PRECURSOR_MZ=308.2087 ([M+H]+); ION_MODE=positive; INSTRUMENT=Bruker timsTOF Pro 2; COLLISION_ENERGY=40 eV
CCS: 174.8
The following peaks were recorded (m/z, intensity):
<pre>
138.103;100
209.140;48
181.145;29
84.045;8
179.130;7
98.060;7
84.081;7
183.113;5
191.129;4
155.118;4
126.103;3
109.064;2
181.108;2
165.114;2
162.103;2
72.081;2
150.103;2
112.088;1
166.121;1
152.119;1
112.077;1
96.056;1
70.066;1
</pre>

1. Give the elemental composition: C15H25N5O2
2. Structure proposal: CCCc1n[nH]c(C2CN(CC(=O)N3CCCC3)CCO2)n1
3. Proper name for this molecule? 2-[2-(3-propyl-1H-1,2,4-triazol-5-yl)morpholin-4-yl]-1-(pyrrolidin-1-yl)ethan-1-one
